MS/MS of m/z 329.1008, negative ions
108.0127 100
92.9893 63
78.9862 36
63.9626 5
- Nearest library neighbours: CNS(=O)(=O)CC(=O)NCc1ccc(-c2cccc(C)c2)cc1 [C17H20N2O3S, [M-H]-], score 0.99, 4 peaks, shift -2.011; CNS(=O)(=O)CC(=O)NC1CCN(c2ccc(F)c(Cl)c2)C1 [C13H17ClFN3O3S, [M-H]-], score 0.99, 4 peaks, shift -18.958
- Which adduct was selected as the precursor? [M-H]-
- What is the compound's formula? C14H22N2O3S2
- Give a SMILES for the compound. CNS(=O)(=O)CC(=O)NCc1cc2c(s1)CCC(C)(C)C2
- Which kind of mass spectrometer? Bruker timsTOF Pro 2
- Which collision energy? 40 eV
- CCS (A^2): 184.3
